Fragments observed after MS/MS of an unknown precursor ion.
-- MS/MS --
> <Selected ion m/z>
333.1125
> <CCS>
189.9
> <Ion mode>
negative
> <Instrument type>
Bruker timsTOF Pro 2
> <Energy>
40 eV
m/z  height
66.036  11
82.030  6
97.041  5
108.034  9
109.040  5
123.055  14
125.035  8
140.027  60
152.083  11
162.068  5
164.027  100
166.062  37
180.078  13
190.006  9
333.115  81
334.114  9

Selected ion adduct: [M-H]-
Give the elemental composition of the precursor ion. C16H18ClN4O2-
Neutral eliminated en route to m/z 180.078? C8H8ClN
Based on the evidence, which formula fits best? C16H19ClN4O2
Best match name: 3-[4-(3-chloro-2-methylphenyl)piperazine-1-carbonyl]-1-methyl-1H-pyrazol-5-ol
Assigned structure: Cc1c(Cl)cccc1N1CCN(C(=O)c2cc(O)n(C)n2)CC1
